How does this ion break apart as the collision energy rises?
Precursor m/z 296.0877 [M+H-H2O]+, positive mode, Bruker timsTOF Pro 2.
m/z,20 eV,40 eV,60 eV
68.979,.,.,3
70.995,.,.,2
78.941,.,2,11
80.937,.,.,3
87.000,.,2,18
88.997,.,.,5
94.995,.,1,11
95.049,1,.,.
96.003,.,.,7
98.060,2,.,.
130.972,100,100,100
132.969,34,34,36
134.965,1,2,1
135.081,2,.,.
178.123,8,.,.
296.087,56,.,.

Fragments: 130.972 C5H4ClS+; 94.995 C5H3S+
Formula: C15H20ClNO2S
Smiles: CN(Cc1ccc(Cl)s1)C(=O)CC1CC(O)C12CCC2
